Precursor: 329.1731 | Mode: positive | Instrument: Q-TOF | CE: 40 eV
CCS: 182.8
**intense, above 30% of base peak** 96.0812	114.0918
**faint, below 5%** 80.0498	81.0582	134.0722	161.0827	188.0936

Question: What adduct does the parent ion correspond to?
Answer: [M+H]+
Question: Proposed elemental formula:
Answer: C16H20N6O2
Question: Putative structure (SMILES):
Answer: Cc1cc(C)n2ncc(-c3noc(C4(C)CC(O)CN4C)n3)c2n1
